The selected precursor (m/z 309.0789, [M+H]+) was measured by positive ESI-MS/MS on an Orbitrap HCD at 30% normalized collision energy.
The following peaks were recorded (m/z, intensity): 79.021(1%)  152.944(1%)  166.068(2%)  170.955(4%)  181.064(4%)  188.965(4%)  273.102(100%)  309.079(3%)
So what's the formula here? C18H13ClN2O
SMILES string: O=C(Nc1cccnc1Cl)c1ccc(-c2ccccc2)cc1
